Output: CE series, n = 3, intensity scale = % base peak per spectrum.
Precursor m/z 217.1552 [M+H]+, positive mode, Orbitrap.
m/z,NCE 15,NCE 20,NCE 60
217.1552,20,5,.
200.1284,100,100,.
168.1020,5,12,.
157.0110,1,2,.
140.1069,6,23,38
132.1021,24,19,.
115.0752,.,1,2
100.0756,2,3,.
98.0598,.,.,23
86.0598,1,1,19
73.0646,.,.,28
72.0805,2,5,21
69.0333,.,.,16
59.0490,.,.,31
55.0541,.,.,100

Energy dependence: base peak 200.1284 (C10H18NO3+) at low CE -> 55.0541 (C4H7+) at high CE.
Fragments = 200.1284 C10H18NO3+; 168.1020 C9H14NO2+; 140.1069 C8H14NO+; 132.1021 C6H14NO2+; 98.0598 C5H8NO+; 86.0598 C4H8NO+; 73.0646 C4H9O+; 72.0805 C4H10N+
Formula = C10H20N2O3
Smiles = COC(=O)C(C)(C)CNC(=O)CCCN
Name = methyl 3-(4-aminobutanamido)-2,2-dimethylpropanoate
